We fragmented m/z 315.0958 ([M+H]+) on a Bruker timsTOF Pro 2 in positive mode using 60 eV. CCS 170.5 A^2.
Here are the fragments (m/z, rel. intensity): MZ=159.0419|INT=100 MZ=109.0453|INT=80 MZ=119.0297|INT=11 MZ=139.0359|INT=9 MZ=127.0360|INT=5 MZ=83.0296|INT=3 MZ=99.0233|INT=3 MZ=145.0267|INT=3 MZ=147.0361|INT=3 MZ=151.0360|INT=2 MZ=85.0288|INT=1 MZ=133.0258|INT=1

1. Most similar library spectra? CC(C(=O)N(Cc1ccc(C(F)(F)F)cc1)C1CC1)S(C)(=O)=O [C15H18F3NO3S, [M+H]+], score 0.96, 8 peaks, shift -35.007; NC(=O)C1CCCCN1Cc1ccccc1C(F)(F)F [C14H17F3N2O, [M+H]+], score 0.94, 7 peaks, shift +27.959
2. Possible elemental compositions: C9H19N2O8P (+2.0 ppm), C14H13F3N2O3 (+2.2 ppm), C11H15ClN6O3 (-2.8 ppm), C13H24Cl2O2S (+3.6 ppm), C16H14N2O5 (-5.6 ppm); 64 CHNOPSFCl formulas within 10 ppm
3. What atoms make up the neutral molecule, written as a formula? C14H13F3N2O3
4. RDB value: 8
5. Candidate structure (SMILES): Cc1cc(OCC(=O)NCc2ccc(C(F)(F)F)cc2)no1
